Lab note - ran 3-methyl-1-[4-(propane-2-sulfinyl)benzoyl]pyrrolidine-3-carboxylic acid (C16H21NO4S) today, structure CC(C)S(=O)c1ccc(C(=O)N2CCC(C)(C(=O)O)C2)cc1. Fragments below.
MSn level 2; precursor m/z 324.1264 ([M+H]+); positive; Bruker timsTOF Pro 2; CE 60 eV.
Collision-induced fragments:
68.9808 ... 24; 84.0823 ... 38;
94.9959 ... 150; 96.0035 ... 45;
97.0116 ... 457; 104.0267 ... 105;
112.0762 ... 20; 122.9909 ... 528;
125.0064 ... 544; 135.9990 ... 34;
151.9930 ... 120; 153.0017 ... 1000
